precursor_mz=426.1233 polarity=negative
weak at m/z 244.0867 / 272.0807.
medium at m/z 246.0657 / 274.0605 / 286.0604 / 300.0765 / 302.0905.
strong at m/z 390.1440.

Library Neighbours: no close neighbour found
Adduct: [M+Cl]-
Formula: C22H21N3O4
Fragments: 390.1440 C22H20N3O4-
Neutral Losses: ClH (hydrogen chloride) to 390.1440
Class: Diazanaphthalenes / Benzodiazines
Groups: aniline nitrogen, benzene ring, pyrimidine, alkyne
Name: Icotinib
Smiles: C#Cc1cccc(Nc2ncnc3cc4c(cc23)OCCOCCOCCO4)c1
Instrument: Orbitrap ID-X
Collision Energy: NCE 15/20/60 merged
